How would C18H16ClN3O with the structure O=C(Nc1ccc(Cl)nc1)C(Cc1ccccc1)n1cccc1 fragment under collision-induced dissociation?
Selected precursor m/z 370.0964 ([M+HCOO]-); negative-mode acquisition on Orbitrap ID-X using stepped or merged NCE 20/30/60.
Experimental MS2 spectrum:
m/z,интенсивность,отнесение
257.048,1.00,C14H10ClN2O-
127.006,0.33,C5H4ClN2-
324.091,0.33,C18H15ClN3O-
66.034,0.27,C4H4N-
152.985,0.05,C6H2ClN2O-
117.009,0.04,C6HN2O-
151.006,0.04,C7H4ClN2-
179.001,0.04,C8H4ClN2O-
